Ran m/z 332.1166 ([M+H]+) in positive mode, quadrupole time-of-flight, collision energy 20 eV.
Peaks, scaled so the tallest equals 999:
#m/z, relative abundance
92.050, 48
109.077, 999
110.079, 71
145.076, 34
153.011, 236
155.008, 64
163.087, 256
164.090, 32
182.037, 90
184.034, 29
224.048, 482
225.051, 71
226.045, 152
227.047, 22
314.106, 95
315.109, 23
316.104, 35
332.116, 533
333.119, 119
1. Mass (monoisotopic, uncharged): 331.1088
2. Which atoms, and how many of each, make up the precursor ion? C17H19ClN3O2+
3. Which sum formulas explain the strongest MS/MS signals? 224.048 C11H11ClNO2+; 163.087 C9H11N2O+; 109.077 C6H9N2+
4. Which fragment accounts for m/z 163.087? C9H11N2O+
5. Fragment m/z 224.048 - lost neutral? C6H8N2
6. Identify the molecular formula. C17H18ClN3O2
7. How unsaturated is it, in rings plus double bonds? 10
8. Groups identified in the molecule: amide, benzene ring, pyridine, aryl chloride
9. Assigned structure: Cc1cccc(C(=O)NCCC(=O)NCc2ccccn2)c1Cl
